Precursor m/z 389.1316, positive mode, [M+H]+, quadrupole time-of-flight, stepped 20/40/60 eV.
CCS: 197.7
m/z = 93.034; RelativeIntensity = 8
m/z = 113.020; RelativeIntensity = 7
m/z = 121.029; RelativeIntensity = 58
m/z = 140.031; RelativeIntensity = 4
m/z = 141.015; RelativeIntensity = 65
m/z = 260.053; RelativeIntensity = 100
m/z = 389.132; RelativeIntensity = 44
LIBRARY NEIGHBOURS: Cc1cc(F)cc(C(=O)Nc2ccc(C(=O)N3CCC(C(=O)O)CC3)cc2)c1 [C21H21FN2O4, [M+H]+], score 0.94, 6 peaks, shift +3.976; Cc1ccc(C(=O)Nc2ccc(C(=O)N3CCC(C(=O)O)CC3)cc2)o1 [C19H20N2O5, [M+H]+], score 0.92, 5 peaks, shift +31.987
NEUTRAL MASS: 388.1235
FORMULA: C20H18F2N2O4
PRECURSOR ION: C20H19F2N2O4+
FRAGMENTS: 260.053 C14H8F2NO2+; 141.015 C7H3F2O+; 121.029 C7H5O2+
SMILES: O=C(Nc1ccc(C(=O)N2CCC(C(=O)O)CC2)cc1)c1cc(F)ccc1F
